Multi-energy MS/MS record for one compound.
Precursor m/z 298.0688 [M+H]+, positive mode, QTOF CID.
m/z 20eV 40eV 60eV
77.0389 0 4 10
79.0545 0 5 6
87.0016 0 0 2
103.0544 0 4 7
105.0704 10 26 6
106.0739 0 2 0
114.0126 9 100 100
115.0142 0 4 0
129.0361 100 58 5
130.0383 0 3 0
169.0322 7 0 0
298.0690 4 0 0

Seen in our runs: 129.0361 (C6H9OS+) tops the low-energy scan, 114.0126 (C3H4N3S+) tops the high-energy scan.
formula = C12H15N3O2S2
smiles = CSc1c[nH]nc1NS(=O)(=O)c1ccc(C)c(C)c1
